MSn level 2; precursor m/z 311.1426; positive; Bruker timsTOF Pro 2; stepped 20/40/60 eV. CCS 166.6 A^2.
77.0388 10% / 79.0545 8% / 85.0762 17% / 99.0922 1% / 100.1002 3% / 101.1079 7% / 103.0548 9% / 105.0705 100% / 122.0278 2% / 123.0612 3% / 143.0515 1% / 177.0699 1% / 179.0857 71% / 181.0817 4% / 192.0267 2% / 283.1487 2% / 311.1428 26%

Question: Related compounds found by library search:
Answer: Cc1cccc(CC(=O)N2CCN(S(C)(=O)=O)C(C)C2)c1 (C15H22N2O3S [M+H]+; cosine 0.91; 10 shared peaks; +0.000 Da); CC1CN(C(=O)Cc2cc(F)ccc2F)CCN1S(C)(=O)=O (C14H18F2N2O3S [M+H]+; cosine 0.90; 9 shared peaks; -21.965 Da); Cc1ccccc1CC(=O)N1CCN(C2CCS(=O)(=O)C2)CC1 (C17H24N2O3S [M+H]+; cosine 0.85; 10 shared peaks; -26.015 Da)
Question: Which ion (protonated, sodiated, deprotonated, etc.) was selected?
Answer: [M+H]+
Question: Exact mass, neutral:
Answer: 310.1351
Question: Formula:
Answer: C15H22N2O3S
Question: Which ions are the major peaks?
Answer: 105.0705 C8H9+, 103.0548 C8H7+, 101.1079 C5H13N2+, 79.0545 C6H7+, 77.0388 C6H5+
Question: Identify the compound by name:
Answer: 1-[(3S)-4-methanesulfonyl-3-methylpiperazin-1-yl]-2-(2-methylphenyl)ethan-1-one
Question: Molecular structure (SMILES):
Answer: Cc1ccccc1CC(=O)N1CCN(S(C)(=O)=O)C(C)C1
